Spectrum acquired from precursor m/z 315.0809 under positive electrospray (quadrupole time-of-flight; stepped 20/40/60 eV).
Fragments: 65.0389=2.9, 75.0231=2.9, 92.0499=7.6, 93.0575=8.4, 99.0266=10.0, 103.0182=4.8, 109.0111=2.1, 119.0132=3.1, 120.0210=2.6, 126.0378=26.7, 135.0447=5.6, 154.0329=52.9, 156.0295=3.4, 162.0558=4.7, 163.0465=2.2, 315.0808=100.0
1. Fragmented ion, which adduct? [M+H]+
2. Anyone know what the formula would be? C16H14N2O3S
3. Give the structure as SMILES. n1cnc2sc(C)c(C)c2c1Oc1ccc(C(=O)OC)cc1
